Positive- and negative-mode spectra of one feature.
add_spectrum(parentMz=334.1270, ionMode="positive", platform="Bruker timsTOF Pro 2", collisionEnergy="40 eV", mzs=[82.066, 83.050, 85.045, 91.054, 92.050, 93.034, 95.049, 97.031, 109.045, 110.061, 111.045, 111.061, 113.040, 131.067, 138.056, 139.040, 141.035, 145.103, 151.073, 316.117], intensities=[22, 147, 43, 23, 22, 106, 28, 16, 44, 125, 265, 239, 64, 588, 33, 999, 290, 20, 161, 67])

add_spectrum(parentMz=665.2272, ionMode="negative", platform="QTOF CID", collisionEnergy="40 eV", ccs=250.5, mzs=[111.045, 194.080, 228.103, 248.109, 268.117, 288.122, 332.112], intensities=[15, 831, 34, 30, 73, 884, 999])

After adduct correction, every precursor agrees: 333.1197 from 334.1270 as [M+H]+; 333.1172 from 665.2272 as [2M-H]-.
Formula: C15H18F3NO4
Fragments: from the [2M-H]- precursor, 332.112 C15H17F3NO4-, 288.122 C14H17F3NO2-, 248.109 C14H15FNO2-, 228.103 C14H14NO2-, 194.080 C8H11F3NO-
Smiles: Cc1cc(CNC(=O)C2CCCC(C(F)(F)F)C2)oc1C(=O)O
